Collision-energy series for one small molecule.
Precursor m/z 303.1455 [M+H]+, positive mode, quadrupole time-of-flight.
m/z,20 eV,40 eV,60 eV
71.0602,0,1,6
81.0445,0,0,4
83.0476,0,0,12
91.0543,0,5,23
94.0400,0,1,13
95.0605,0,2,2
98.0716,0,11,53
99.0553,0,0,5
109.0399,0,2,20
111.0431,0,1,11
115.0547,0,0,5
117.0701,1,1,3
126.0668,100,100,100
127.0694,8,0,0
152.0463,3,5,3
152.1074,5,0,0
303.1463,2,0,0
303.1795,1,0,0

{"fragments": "126.0668 C5H8N3O+, 109.0399 C5H5N2O+, 98.0716 C4H8N3+, 94.0400 C4H4N3+, 91.0543 C7H7+", "formula": "C15H18N4O3", "smiles": "c1ccc(CC(CO)NC(=O)Nc2nccn(C)c2=O)cc1", "name": "1-(1-hydroxy-3-phenylpropan-2-yl)-3-(4-methyl-3-oxo-3,4-dihydropyrazin-2-yl)urea"}
